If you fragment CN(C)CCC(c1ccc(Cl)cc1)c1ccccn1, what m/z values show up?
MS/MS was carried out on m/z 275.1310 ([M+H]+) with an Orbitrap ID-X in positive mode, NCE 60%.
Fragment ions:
mass/charge: 118.0651 125.0152 167.0729 180.0809 194.0964 201.0340 202.0418 230.0731
relative abundance: 12 12 100 9 8 14 10 30
annotation: [C8H8N+] [C7H6Cl+] [C12H9N+] [C13H10N+] [C14H12N+] [C12H8ClN+] [C12H9ClN+] [C14H13ClN+]
